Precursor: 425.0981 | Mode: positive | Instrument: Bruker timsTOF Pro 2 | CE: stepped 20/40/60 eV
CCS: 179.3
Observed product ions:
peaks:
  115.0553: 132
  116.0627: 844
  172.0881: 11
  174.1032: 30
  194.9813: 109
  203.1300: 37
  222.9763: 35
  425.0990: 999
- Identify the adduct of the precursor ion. [M+H]+
- Proposed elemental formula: C21H21BrN4O
- What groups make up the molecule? amide; benzene ring; pyridine; piperidine; aryl bromide
- Best-matching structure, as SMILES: O=C(N1CCCC(c2nnc3ccccn23)C1)C1(c2cccc(Br)c2)CC1
